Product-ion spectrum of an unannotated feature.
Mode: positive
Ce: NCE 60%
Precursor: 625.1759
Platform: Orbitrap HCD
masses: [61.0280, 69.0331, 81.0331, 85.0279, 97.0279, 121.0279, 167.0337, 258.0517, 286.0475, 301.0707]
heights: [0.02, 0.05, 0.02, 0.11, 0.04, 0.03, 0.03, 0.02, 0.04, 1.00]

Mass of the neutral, [M+H]+ basis: 625.1759 - 1.0073 = 624.1686 Da
Mass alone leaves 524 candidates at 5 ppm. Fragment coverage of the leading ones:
C26H28N10O5S2 +0.1 ppm, 100%
C26H34F2O13S -0.3 ppm, 100%
C22H25FN10O11 -0.3 ppm, 100%
C28H32O16 -0.7 ppm, 100%
Fragment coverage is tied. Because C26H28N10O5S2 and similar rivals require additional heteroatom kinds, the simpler C28H32O16 is chosen (-0.7 ppm; RDBE 13).
Main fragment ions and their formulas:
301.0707 C16H13O6+, loss of C12H20O10
121.0279 C7H5O2+, loss of C21H28O14
97.0279 C5H5O2+, loss of C23H28O14
85.0279 C4H5O2+, loss of C24H28O14
69.0331 C4H5O+, loss of C24H28O15
Name: Complanatuside; Formula: C28H32O16; SMILES: COc1cc(O)c2c(=O)c(OC3OC(CO)C(O)C(O)C3O)c(-c3ccc(OC4OC(CO)C(O)C(O)C4O)cc3)oc2c1
State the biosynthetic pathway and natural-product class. Shikimates and Phenylpropanoids; Flavonoids
Source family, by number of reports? Fabaceae
